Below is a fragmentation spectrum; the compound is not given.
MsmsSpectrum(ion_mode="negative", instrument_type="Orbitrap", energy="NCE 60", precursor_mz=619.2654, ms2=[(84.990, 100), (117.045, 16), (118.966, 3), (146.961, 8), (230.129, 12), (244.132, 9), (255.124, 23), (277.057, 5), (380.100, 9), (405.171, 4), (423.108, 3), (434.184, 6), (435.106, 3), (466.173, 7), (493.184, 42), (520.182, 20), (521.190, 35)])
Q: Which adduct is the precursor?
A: [M-H]-
Q: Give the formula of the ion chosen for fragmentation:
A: C33H34F3N6O3-
Q: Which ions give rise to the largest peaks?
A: 521.190 C30H23F2N6O-, 405.171 C26H21N4O-, 117.045 C7H5N2-, 84.990 CF3O-
Q: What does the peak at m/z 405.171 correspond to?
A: C26H21N4O-
Q: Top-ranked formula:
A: C33H35F3N6O3
Q: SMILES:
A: CC(C)CCNC(=O)c1ccc2c(c1)nc(Nc1n[nH]c3ccc(-c4ccccc4OC(F)(F)F)cc13)n2C1CCC(O)CC1
Q: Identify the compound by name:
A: IRAK inhibitor 4
